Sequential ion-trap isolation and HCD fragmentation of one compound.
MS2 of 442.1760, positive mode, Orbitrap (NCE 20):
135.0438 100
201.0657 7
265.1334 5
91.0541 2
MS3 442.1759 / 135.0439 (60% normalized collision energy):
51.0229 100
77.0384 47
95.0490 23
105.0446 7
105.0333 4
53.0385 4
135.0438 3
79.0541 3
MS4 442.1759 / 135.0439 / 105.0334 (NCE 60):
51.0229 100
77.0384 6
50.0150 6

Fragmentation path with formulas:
C26H24N3O4+, minus C18H17N3O2 gives C8H7O2+, minus CH2O gives C7H5O+
Question: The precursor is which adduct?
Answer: [M+H]+
Question: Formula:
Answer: C26H23N3O4
Question: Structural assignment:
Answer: O=C(NCc1ccc2c(c1)OCO2)c1cn(Cc2ccccc2)nc1OCc1ccccc1
